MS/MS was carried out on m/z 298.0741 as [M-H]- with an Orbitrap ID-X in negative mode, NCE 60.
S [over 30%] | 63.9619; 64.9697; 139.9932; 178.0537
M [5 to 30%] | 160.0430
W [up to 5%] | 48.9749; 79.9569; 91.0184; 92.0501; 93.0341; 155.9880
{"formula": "C13H17NO5S", "smiles": "O=C(O)c1ccc(S(=O)(=O)NCC2CCOCC2)cc1"}
